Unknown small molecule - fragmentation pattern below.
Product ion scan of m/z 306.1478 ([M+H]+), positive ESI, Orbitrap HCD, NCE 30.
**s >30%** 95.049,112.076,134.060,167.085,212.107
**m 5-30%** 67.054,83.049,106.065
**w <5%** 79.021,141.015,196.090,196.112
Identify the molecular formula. C20H19NO2. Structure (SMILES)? c1(C(C(=O)NCCc2ccoc2)c2ccccc2)ccccc1.
